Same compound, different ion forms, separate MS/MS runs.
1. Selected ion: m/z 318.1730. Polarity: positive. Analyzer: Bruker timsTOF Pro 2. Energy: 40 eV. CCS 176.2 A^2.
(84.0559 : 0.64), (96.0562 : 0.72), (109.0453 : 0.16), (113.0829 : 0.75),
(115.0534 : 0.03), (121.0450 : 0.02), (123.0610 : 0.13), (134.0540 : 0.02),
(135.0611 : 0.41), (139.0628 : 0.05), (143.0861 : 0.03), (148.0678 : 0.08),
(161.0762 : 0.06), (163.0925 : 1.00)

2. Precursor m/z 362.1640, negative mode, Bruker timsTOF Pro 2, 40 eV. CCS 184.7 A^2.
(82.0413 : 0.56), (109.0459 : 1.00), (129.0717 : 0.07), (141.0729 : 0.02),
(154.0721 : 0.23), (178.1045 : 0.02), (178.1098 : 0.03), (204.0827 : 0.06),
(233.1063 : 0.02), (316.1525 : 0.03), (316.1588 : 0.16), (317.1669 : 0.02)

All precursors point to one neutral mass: 317.1657 from 318.1730 as [M+H]+; 317.1658 from 362.1640 as [M+HCOO]-.
FORMULA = C16H20FN5O
FRAGMENTS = from the [M+HCOO]- precursor, 316.1588 C16H19FN5O-, 204.0827 C12H11FNO-, 154.0721 C5H8N5O-, 109.0459 C7H6F-, 82.0413 C3H4N3-
SMILES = CC1CCc2c(F)cccc2C1NC(=O)NCc1ncnn1C
NAME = 1-(5-fluoro-2-methyl-1,2,3,4-tetrahydronaphthalen-1-yl)-3-[(1-methyl-1H-1,2,4-triazol-5-yl)methyl]urea
